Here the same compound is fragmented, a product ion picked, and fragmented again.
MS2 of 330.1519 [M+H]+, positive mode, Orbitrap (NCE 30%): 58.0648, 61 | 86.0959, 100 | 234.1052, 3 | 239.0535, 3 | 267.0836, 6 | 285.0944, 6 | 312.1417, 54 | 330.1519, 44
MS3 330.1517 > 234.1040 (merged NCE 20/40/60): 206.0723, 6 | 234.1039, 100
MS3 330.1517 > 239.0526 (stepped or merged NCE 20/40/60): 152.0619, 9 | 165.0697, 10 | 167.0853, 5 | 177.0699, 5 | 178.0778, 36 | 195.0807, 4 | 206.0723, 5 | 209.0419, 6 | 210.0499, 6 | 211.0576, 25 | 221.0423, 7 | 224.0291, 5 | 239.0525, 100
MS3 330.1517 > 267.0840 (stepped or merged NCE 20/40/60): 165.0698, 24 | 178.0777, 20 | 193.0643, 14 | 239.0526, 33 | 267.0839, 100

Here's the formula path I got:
C19H24NO2S+ -(C2H10NOS)-> C17H14O+
C19H24NO2S+ -(C4H13NO)-> C15H11OS+
C19H24NO2S+ -(C2H9NO)-> C17H15OS+
What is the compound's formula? C19H23NO2S. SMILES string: CN(C)CCCOc1ccc2c(c1)Sc1ccccc1CC2O.
